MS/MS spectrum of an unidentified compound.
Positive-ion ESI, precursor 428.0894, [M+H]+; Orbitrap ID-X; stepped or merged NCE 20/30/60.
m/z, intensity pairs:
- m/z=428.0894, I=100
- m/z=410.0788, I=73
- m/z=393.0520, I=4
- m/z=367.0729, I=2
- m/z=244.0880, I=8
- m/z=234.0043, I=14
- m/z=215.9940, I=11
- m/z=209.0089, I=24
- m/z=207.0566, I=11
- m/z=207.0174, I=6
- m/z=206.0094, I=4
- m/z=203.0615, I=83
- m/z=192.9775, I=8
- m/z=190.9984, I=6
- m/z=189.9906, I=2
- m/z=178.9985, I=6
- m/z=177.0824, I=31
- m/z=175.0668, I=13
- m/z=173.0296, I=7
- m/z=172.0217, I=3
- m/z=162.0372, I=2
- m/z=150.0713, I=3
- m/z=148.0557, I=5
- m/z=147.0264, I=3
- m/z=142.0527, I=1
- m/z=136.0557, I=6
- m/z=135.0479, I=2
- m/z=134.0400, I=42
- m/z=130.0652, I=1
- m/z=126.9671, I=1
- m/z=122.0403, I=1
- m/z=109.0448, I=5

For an [M+H]+ ion, the uncharged species has mass 428.0894 - 1.0073 = 427.0821 Da.
127 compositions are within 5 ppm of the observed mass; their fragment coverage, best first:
C13H14FN9O5S -0.3 ppm, 100%
C21H18FN3O2S2 -0.8 ppm, 100%
C11H16F2N7O7P +1.0 ppm, 100%
Peak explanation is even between C21H18FN3O2S2 and C13H14FN9O5S. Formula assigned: C21H18FN3O2S2 (-0.8 ppm, RDBE 14).
Explaining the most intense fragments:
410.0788 C21H17FN3OS2+, loss of water (H2O)
234.0043 C11H8NOS2+, loss of C10H11FN2O
209.0089 C10H9OS2+, loss of C11H10FN3O
203.0615 C11H8FN2O+, loss of C10H11NOS2
177.0824 C10H10FN2+, loss of C11H9NO2S2
Annotated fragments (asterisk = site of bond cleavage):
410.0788 *C(CNC(=O)c1cc(-c2ccc(F)cc2)nn1C)c1ccc(-c2cccs2)s1
234.0043 *C(=O)NCC(*)c1ccc(-c2cccs2)s1
209.0089 *CC(O)c1ccc(-c2cccs2)s1
203.0615 *C(=O)c1cc(-c2ccc(F)cc2)nn1C
All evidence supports C21H18FN3O2S2 with the connectivity OC(CNC(=O)c1cc(-c2ccc(F)cc2)nn1C)c1ccc(-c2cccs2)s1.
Stereoisomers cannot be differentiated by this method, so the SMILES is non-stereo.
